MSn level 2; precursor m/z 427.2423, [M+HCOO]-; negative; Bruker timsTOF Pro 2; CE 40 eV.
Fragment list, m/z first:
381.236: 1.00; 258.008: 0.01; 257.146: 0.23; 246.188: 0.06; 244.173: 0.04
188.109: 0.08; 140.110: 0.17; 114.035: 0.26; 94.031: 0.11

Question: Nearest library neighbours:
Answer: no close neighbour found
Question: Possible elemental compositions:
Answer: C16H30N8O3 (0.0 ppm), C18H33F3N2O3 (-0.6 ppm), C21H32F2N2O2 (+2.4 ppm); 38 CHNOPSFCl formulas within 10 ppm
Question: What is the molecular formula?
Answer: C21H32F2N2O2
Question: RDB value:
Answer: 6
Question: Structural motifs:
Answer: amide; piperidine
Question: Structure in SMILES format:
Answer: CC(C(=O)N1CCCCC12CC(NC(=O)C1(C(F)F)CC1)C2)C1CCCC1
Question: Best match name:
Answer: 1-(difluoromethyl)-N-[(2r,4s)-5-(2-cyclopentylpropanoyl)-5-azaspiro[3.5]nonan-2-yl]cyclopropane-1-carboxamide
